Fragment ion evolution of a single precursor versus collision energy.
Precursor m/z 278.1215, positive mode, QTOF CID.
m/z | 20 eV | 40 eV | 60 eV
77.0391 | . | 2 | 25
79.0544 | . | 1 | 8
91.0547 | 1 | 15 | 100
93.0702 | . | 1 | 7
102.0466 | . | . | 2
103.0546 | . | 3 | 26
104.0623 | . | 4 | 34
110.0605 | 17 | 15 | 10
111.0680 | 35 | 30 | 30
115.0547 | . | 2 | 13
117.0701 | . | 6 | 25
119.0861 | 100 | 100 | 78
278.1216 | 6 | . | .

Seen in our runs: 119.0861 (C9H11+) tops the low-energy scan, 91.0547 (C7H7+) tops the high-energy scan.
adduct	[M+H]+
formula	C15H19NO2S
smiles	Cc1ccc(C)c(CS(=O)Cc2nc(C)c(C)o2)c1
